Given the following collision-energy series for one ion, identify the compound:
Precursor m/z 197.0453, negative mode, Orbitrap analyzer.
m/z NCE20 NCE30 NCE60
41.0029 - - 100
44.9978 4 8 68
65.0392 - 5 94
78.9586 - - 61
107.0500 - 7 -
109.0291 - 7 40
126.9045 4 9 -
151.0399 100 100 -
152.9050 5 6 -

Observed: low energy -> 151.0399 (C8H7O3-) base peak; high energy -> 41.0029 (C2HO-) base peak.
ADDUCT: [M+HCOO]-
FRAGMENTS: 151.0399 C8H7O3-; 109.0291 C6H5O2-; 65.0392 C5H5-; 41.0029 C2HO-
FORMULA: C8H8O3
SMILES: CC(=O)c1cc(O)cc(O)c1
NAME: 3',5'-Dihydroxyacetophenone
